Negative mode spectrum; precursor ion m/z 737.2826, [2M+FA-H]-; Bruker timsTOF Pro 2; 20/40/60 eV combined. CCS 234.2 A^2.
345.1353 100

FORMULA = C20H18N4O2
